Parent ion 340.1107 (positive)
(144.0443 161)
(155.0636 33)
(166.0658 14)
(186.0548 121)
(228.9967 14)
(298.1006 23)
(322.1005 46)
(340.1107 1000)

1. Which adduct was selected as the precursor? [M+H]+
2. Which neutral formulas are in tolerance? C18H17N3O2S (-2.1 ppm), C18H14FN3O3 (+4.4 ppm), C15H19Cl2N5 (+4.9 ppm); 39 CHNOPSFCl formulas within 5 ppm
3. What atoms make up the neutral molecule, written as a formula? C18H17N3O2S
4. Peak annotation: 322.1005 C18H16N3OS+; 186.0548 C11H8NO2+; 144.0443 C9H6NO+
5. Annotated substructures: amide, benzene ring, thiazole
6. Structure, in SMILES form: Cc1onc(-c2ccccc2)c1C(=O)Nc1nc2c(s1)CCCC2
7. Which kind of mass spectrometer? Orbitrap ID-X
8. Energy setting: NCE 20
